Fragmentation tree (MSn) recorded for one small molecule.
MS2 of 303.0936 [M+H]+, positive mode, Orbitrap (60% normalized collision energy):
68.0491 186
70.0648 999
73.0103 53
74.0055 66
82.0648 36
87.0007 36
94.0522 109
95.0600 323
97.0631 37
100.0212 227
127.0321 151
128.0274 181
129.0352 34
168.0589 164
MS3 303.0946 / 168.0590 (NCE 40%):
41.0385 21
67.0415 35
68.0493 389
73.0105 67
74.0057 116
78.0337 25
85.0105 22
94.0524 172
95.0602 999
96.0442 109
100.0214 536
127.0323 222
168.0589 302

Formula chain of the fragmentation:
C11H19N4O2S2+, minus C4H9NO2S gives C7H10N3S+
formula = C11H18N4O2S2
smiles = Cc1nsc(N2CCC(N(C)S(=O)(=O)C3CC3)C2)n1
